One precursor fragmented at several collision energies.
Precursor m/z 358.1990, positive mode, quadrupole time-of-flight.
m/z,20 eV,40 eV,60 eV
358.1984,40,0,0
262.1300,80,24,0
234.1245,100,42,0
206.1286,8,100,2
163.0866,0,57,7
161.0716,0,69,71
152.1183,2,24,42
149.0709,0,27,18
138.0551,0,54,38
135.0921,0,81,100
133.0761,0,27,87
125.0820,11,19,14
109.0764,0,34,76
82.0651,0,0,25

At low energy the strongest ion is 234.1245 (C12H16N3O2+), but at high energy 135.0921 (C8H11N2+) outgrows it.
{"adduct": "[M+H]+", "fragments": "262.1300 C12H16N5O2+, 234.1245 C12H16N3O2+, 206.1286 C11H16N3O+, 163.0866 C9H11N2O+, 161.0716 C9H9N2O+, 152.1183 C8H14N3+, 149.0709 C8H9N2O+, 138.0551 C7H8NO2+", "formula": "C17H23N7O2", "smiles": "CCN1C(=O)CC(C(=O)N2CCn3cnnc3C2)C1c1cnn(C)c1C"}
